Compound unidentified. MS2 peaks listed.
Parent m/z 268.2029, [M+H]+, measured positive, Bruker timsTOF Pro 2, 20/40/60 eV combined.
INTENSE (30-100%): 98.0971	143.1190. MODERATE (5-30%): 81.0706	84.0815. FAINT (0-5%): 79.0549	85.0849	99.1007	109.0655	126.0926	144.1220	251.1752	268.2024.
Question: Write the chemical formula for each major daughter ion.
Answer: 143.1190 C7H15N2O+, 126.0926 C7H12NO+, 98.0971 C6H12N+, 84.0815 C5H10N+, 81.0706 C6H9+
Question: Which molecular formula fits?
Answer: C14H25N3O2
Question: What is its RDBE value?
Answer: 4
Question: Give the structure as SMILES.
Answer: CC(=O)NC1CCCN(C(=O)C2(N)CCCCC2)C1
